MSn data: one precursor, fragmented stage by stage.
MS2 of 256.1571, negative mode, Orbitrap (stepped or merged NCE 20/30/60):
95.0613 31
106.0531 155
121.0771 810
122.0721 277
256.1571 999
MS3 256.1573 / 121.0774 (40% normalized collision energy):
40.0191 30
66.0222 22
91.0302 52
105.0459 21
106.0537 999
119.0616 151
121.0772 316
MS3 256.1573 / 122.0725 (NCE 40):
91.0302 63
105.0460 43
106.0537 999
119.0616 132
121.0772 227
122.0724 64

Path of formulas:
C14H18N5-, minus C7H9N3 gives C7H9N2-
C14H18N5-, minus C8H10N2 gives C6H8N3-
{"adduct": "[M-H]-", "formula": "C14H19N5", "smiles": "Cc1cnc(C)c(N2CCC(c3ncc[nH]3)CC2)n1"}
